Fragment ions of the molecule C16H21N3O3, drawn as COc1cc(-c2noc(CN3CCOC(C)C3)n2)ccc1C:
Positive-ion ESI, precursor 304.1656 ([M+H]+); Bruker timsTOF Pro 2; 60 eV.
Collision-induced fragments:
70.0656 19, 72.0809 5, 81.0575 4, 84.0444 2, 84.0813 37, 86.0970 7, 96.0817 21, 99.0686 18, 114.0919 100
Ion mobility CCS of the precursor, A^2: 180.2
